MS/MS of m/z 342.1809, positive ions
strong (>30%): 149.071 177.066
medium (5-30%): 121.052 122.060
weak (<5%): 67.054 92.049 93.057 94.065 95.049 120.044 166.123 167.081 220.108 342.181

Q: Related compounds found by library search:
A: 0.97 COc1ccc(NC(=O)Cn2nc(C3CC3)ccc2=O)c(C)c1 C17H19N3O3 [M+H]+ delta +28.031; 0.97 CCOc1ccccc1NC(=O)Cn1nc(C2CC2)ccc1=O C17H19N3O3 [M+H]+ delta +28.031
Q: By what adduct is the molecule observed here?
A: [M+H]+
Q: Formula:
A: C19H23N3O3
Q: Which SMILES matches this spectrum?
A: c1(C)cc(C)cc(OCCNC(=O)Cn2nc(C3CC3)ccc2=O)c1
Q: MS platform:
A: Orbitrap ID-X
Q: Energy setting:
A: NCE 15/20/60 merged
